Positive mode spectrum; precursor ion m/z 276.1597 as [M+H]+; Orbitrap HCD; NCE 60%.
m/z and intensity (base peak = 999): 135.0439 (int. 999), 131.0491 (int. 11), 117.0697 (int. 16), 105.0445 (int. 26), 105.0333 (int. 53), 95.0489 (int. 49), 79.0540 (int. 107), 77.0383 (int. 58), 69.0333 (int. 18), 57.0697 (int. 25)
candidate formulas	C16H21NO3 (+1.0 ppm), C9H21N7OS (-1.5 ppm), C14H23F2NS (+1.8 ppm), C11H22ClN5O (+4.1 ppm), C10H22N5O2P (+4.8 ppm); 6 CHNOPSFCl formulas within 5 ppm
formula	C16H21NO3
fragments	135.0439 C8H7O2+; 105.0333 C7H5O+; 95.0489 C6H7O+; 79.0540 C6H7+; 77.0383 C6H5+
groups	amide, benzene ring
smiles	CC(C)CNC(=O)CCC=Cc1ccc2c(c1)OCO2
